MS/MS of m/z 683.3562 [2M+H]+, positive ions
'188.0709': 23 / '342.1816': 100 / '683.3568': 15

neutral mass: 341.1739
formula: C19H23N3O3
fragments: 342.1816 C19H24N3O3+, 188.0709 C11H10NO2+
smiles: O=C1CC2(NC(=O)CN3CCc4ccccc4C3=O)CCCCC2N1
instrument: Bruker timsTOF Pro 2
collision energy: 20 eV
ccs: 249.6
